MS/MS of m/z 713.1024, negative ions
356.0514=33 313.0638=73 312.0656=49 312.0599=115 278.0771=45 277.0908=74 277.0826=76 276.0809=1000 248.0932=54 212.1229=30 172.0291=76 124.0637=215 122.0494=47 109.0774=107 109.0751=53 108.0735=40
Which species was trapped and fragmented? [2M-H]-. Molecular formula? C14H16ClN3O4S. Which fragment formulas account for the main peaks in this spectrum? 276.0809 C13H14N3O2S-; 109.0774 C6H9N2-. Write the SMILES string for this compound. Cc1cc(Cl)c(C(=O)O)cc1NS(=O)(=O)c1c[nH]c(C(C)C)n1. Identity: 2-chloro-4-methyl-5-[2-(propan-2-yl)-1H-imidazole-4-sulfonamido]benzoic acid. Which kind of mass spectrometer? Bruker timsTOF Pro 2. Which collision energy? 60 eV. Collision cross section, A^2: 248.4.
